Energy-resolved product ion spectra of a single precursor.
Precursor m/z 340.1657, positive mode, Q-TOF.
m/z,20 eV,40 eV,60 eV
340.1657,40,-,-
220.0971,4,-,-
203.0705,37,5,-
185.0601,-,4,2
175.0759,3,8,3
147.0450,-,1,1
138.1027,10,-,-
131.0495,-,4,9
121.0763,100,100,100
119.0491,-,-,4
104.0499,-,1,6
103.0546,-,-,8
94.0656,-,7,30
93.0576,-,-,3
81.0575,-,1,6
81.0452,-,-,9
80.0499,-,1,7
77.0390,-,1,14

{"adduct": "[M+H]+", "fragments": "203.0705 C12H11O3+, 121.0763 C7H9N2+, 94.0656 C6H8N+, 77.0390 C6H5+", "formula": "C19H21N3O3", "smiles": "O=C(NC1CCc2cn[nH]c2C1)C1CC1c1ccc2c(c1)OCCO2"}
